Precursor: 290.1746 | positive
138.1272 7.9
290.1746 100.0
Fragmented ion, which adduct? [M]+
Formula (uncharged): C17H24NO3+
Peak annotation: 138.1272 C9H16N+
Assigned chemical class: Alkaloids and derivatives / Tropane alkaloids
Annotated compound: Methylhomatropine
Proposed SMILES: C[N+]1(C)C2CCC1CC(OC(=O)C(O)c1ccccc1)C2
Instrument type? Orbitrap ID-X
Collision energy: NCE 20%
